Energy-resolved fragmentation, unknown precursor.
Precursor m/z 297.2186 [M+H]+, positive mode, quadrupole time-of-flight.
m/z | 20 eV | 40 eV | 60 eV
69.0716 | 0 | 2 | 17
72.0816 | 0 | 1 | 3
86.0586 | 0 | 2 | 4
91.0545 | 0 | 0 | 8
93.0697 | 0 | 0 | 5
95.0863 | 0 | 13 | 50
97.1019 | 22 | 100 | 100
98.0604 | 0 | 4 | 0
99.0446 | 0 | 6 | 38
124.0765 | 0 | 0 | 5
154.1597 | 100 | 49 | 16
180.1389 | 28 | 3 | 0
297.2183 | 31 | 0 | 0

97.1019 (C7H13+) becomes the base peak at high energy, while 154.1597 (C10H20N+) holds that role at low energy.
Fragments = 180.1389 C11H18NO+, 154.1597 C10H20N+, 99.0446 C5H7O2+, 97.1019 C7H13+, 95.0863 C7H11+, 69.0716 C5H9+
Formula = C16H28N2O3
Smiles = O=C(NCC1COCCO1)N(CC1CCCCC1)C1CC1
